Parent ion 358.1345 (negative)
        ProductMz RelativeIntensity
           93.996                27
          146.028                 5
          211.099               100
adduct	[M-H]-
formula	C17H21N5O2S
fragments	211.099 C12H11N4-, 146.028 C5H8NO2S-, 93.996 CH4NO2S-
smiles	c1(NC2CC(NS(C)(=O)=O)C2)nc(-c2cccnc2)nc2c1CCC2
instrument	Orbitrap ID-X
collision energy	NCE 30%
